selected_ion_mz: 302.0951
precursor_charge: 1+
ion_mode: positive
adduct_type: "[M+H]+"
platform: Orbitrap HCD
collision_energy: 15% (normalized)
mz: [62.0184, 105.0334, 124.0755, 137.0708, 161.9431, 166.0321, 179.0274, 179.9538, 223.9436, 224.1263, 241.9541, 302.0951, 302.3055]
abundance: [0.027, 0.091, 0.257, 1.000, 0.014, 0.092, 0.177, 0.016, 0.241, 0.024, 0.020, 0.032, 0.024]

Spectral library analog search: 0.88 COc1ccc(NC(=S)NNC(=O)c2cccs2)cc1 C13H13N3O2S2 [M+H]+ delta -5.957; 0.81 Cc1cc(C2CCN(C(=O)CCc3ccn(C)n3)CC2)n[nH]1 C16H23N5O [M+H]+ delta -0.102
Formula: C15H15N3O2S
Major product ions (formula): 179.0274 C8H7N2OS+; 166.0321 C8H8NOS+; 137.0708 C7H9N2O+; 124.0755 C7H10NO+; 105.0334 C7H5O+
Informative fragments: 105.0334 = benzoyl
Functional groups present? amide, methoxy, aniline nitrogen, benzene ring
Annotation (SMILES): COc1ccccc1NC(=S)NNC(=O)c1ccccc1
